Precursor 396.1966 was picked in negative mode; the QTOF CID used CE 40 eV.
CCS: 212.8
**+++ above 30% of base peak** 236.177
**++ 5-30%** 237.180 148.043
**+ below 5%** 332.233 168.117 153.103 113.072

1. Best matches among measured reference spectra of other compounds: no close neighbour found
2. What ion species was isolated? [M-H]-
3. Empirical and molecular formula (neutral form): C19H31N3O4S
4. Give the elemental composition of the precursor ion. C19H30N3O4S-
5. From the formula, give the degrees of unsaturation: 6
6. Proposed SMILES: O=C(C1CCCN1C(=O)C1CCCC1)N1CC(S(=O)(=O)NC2CCCC2)C1
